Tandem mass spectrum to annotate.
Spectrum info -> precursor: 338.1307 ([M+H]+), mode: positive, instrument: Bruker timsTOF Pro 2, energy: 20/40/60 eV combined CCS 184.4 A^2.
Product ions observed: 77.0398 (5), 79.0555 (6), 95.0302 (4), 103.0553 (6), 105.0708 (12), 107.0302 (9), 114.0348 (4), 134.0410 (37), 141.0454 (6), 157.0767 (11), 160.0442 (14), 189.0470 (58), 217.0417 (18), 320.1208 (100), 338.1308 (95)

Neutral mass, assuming [M+H]+: 338.1307 - 1.0073 = 337.1234 Da.
Q: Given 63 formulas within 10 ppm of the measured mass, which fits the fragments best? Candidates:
C16H17F2N3O3 -1.1 ppm, 94%
C19H16FN3O2 +2.3 ppm, 100%
C9H17F2N9OS -3.1 ppm, 97%
C9H14F3N9O2 +3.5 ppm, 97%
Fragments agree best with C19H16FN3O2, which has 13 rings plus double bonds and a +2.3 ppm error.
Annotated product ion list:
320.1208 C19H15FN3O+, loss of water (H2O)
217.0417 C11H6FN2O2+, loss of C8H11N
189.0470 C10H6FN2O+, loss of C9H11NO
160.0442 C9H5FN2+, loss of C10H12NO2
95.0302 C6H4F+, loss of C13H13N3O2
Fragmentation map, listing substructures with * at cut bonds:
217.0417 *C(=O)c1nn(-c2ccc(F)cc2)ccc1=O
189.0470 *c1nn(-c2ccc(F)cc2)ccc1=O
95.0302 *c1ccc(F)cc1
The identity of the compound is CCc1ccc(NC(=O)c2nn(-c3ccc(F)cc3)ccc2=O)cc1, formula C19H16FN3O2.
